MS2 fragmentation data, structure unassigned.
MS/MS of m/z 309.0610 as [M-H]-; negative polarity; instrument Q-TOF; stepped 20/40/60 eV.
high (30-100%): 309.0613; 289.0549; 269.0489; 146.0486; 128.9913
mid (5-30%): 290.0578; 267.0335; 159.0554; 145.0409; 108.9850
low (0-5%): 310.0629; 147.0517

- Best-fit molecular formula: C15H13ClF2N2O
- Present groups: amide, aniline nitrogen, benzene ring, aryl fluoride, aryl chloride
- Translate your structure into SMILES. CC(=O)Nc1cc(NCc2ccc(Cl)cc2F)ccc1F
